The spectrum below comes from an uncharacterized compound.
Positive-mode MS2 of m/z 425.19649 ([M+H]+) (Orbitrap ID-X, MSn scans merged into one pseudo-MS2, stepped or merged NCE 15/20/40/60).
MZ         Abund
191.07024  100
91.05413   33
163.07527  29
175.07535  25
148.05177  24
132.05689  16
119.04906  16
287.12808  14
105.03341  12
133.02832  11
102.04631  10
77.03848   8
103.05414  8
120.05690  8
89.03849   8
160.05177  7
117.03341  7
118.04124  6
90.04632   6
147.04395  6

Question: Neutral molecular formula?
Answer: C25H28O6
Question: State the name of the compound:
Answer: FLLL31
Question: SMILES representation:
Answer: O(C)c1ccc(C=CC(=O)C(C)(C)C(=O)C=Cc2ccc(OC)c(OC)c2)cc1OC
